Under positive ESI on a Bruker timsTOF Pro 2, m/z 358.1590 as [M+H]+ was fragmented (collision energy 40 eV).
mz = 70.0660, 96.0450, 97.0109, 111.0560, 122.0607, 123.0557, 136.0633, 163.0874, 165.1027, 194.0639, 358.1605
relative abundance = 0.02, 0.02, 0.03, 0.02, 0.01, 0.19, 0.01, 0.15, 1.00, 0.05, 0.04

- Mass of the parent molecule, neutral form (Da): 357.1511
- Give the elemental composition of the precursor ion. C19H24N3O2S+
- What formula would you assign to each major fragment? 165.1027 C9H13N2O+; 163.0874 C9H11N2O+; 123.0557 C6H7N2O+
- State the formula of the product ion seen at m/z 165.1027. C9H13N2O+
- Loss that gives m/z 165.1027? C10H11NOS
- Molecular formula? C19H23N3O2S
- Sum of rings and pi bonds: 10
- Present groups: amide; pyridine; pyrrolidine; thiophene
- Structure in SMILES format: N1(c2ncccc2OC2CCN(C(=O)Cc3cccs3)C2)CCCC1
